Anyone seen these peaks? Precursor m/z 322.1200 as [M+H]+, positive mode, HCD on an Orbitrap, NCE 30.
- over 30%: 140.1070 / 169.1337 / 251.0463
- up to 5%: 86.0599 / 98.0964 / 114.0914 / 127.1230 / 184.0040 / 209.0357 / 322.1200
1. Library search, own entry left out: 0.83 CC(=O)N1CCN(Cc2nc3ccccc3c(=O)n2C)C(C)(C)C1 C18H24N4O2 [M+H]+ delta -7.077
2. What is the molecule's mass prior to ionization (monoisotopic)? 321.1123
3. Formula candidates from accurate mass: C13H18F3N3OS (+1.4 ppm), C12H17F2N3O5 (-2.8 ppm), C10H17ClFN7O2 (+3.4 ppm); 28 CHNOPSFCl formulas within 5 ppm
4. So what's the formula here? C13H18F3N3OS
5. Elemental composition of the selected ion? C13H19F3N3OS+
6. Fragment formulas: 251.0463 C9H10F3N2OS+, 209.0357 C7H8F3N2S+, 169.1337 C9H17N2O+, 140.1070 C8H14NO+, 86.0599 C4H8NO+
7. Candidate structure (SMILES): O=C(C)N1CCN(Cc2ncc(C(F)(F)F)s2)C(C)(C)C1
